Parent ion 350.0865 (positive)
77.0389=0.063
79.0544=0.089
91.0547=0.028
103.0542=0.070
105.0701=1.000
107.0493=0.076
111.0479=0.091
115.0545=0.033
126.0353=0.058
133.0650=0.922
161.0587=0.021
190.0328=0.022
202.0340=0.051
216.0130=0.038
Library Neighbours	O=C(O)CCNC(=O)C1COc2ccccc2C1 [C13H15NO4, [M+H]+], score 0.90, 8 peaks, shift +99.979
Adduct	[M+H]+
Formula	C17H16FNO4S
Fragments	133.0650 C9H9O+, 107.0493 C7H7O+, 105.0701 C8H9+, 103.0542 C8H7+, 79.0544 C6H7+
Smiles	CS(=O)(=O)c1ccc(NC(=O)C2COc3ccccc3C2)cc1F
Instrument	Bruker timsTOF Pro 2
Collision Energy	40 eV
Ccs	185.0
